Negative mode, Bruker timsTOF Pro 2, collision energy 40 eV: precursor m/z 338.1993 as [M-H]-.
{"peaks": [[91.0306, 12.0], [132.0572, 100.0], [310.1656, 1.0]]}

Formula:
C19H25N5O
Precursor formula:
C19H24N5O-
Suggested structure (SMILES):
Cc1nnc2ccc(C(=O)NC3C4CCCC3CN(C3CC3)C4)cn12
